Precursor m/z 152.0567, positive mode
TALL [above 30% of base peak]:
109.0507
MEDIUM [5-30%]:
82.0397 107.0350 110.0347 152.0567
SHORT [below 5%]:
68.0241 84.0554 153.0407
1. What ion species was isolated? [M+H]+
2. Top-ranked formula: C5H5N5O
3. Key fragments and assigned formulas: 109.0507 C4H5N4+; 107.0350 C4H3N4+
4. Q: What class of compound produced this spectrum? Triazines / Triazinones
5. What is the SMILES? Nc1nc(=O)n2ccnc2[nH]1
6. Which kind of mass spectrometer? Orbitrap ID-X
7. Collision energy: NCE 45%
